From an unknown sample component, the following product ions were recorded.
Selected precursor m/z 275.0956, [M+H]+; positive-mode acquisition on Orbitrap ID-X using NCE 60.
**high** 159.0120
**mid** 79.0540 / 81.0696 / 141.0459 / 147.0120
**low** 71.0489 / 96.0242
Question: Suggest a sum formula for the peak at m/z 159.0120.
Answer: C6H5ClFN2+
Question: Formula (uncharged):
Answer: C12H16ClFN2O2
Question: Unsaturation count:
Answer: 5
Question: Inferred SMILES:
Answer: OC1(CCNc2c(F)cncc2Cl)CCOCC1
